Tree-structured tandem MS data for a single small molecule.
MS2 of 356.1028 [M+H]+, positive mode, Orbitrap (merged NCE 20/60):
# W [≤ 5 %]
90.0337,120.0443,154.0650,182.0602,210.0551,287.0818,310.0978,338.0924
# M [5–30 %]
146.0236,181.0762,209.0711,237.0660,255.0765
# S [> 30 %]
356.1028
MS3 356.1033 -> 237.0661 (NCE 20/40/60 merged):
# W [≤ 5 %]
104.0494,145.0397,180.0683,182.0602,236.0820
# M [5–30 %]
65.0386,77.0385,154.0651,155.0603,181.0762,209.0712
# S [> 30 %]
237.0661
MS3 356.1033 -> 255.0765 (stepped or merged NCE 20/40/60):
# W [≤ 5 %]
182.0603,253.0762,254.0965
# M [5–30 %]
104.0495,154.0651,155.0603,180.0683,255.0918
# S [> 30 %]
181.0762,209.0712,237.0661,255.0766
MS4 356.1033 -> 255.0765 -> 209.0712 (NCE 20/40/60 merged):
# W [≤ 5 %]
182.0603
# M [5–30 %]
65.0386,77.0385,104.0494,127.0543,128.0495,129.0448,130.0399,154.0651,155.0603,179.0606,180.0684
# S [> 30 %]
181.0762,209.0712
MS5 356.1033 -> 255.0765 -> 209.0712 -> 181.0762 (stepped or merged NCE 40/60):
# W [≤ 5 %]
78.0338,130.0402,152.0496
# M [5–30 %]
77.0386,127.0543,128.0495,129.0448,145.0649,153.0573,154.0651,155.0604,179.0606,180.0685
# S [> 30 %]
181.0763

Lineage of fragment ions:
C21H14N3O3+ -(C7H5NO)-> C14H9N2O2+
Give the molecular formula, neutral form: C21H13N3O3. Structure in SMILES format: O=c1c2ccccc2nc2n1-c1c(O)cccc1C(=O)Nc1ccccc1-2.
